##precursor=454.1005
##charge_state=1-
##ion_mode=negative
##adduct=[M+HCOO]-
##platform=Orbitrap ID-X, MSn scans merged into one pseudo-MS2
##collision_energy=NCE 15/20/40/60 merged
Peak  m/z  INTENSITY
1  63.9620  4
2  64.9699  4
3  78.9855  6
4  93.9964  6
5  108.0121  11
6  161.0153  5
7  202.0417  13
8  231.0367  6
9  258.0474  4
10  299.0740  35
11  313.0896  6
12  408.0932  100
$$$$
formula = C17H17F2N5O3S
fragments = 408.0932 C17H16F2N5O3S-; 108.0121 C2H6NO2S-; 93.9964 CH4NO2S-; 78.9855 CH3O2S-; 64.9699 HO2S-; 63.9620 O2S-
groups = amide, sulfonamide, guanidine, benzene ring, pyridine, aryl fluoride
name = Verubecestat
smiles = c1(F)ccc(NC(=O)c2ccc(F)cn2)cc1C1(C)CS(=O)(=O)N(C)C(N)=N1
